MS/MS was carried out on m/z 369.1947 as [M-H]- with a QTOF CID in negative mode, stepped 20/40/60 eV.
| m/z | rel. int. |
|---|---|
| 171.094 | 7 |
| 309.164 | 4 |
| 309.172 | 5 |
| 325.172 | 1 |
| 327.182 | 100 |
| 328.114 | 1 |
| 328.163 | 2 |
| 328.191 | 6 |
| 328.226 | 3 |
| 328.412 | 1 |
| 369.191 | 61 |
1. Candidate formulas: C15H32FN2O5P (-3.5 ppm), C20H26N4O3 (+4.0 ppm), C16H31FO8 (+4.5 ppm), C10H24F2N10O3 (+5.1 ppm); 54 CHNOPSFCl formulas within 10 ppm
2. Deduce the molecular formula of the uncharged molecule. C20H26N4O3
3. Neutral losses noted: C2H2O (ketene) to 327.182
4. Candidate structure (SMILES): CC(=O)N1CC(O)CC1C(=O)NC(C)c1ccc(-n2nc(C)cc2C)cc1
